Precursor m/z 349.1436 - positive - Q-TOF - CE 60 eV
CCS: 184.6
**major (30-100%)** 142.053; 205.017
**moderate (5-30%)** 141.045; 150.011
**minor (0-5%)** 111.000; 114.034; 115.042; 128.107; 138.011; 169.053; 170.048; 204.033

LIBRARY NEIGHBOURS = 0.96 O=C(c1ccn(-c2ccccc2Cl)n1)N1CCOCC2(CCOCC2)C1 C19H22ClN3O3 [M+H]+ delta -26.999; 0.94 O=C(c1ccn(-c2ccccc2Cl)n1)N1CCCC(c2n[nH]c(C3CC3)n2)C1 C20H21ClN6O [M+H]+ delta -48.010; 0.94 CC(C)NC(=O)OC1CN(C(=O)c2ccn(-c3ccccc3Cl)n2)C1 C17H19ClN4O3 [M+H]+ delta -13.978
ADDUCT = [M+H]+
FORMULA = C17H21ClN4O2
PRECURSOR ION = C17H22ClN4O2+
SMILES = c1(C(=O)NCC(C)N2CCOCC2)ccn(-c2ccccc2Cl)n1
